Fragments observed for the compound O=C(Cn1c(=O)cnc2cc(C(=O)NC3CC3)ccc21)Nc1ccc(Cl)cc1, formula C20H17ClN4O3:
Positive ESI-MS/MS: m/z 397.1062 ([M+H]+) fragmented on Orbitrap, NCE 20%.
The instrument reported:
| m/z | rel. int. |
|---|---|
| 214.0971 | 12 |
| 230.0919 | 5 |
| 231.0396 | 6 |
| 242.0919 | 28 |
| 260.1021 | 2 |
| 270.0868 | 100 |
